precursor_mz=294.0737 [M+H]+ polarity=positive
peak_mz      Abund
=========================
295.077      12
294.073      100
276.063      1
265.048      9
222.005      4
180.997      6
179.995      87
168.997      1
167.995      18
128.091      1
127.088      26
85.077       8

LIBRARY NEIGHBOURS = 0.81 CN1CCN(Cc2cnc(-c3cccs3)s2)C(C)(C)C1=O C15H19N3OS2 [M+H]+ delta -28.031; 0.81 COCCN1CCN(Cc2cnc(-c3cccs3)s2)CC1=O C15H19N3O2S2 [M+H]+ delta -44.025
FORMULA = C13H15N3OS2
SMILES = O=C1CCN(Cc2cnc(-c3cccs3)s2)CCN1
NAME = 1-{[2-(thiophen-2-yl)-1,3-thiazol-5-yl]methyl}-1,4-diazepan-5-one
INSTRUMENT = Bruker timsTOF Pro 2
COLLISION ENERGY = 20 eV
CCS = 166.1
